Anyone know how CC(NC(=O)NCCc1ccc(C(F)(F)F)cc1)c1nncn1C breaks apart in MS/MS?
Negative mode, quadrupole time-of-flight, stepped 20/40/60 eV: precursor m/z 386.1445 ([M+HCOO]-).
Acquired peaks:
* Masse 159.042, Int. 11 = C8H6F3-
* Masse 168.089, Int. 100 = C6H10N5O-
* Masse 180.089, Int. 8 = C7H10N5O-
* Masse 340.139, Int. 42 = C15H17F3N5O-
* Masse 386.145, Int. 3
Ion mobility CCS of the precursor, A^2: 187.0
